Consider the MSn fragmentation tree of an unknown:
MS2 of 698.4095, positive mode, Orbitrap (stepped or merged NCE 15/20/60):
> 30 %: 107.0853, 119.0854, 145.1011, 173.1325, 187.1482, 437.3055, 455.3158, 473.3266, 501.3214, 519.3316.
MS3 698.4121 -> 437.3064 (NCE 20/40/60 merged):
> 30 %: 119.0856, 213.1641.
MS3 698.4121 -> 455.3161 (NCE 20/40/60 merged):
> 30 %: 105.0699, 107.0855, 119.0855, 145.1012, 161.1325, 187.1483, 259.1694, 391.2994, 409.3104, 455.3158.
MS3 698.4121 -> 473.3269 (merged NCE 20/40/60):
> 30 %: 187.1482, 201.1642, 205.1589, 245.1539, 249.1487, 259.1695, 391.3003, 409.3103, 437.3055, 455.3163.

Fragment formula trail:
C36H60NO12+ -(C7H19NO9)-> C29H41O3+
C36H60NO12+ -(C7H17NO8)-> C29H43O4+
C36H60NO12+ -(C7H15NO7)-> C29H45O5+
Q: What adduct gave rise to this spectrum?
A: [M+NH4]+
Q: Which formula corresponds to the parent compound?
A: C36H56O12
Q: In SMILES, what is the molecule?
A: CC1CCC2(C(=O)OC3OC(CO)C(O)C(O)C3O)CCC3(C)C(=CCC4C5(C)CC(O)C(O)C(C)(C(=O)O)C5CCC43C)C2C1(C)O
Q: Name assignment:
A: Suavissimoside R1
Q: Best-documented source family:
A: Rosaceae
